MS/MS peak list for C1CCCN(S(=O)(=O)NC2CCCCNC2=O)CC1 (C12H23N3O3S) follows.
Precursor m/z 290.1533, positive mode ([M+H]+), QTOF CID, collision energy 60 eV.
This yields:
strong (>30%): 84.0808 100.1122
medium (5-30%): 82.0652 83.0855 94.0651 111.0924
weak (<5%): 70.0651 80.0487 163.0533
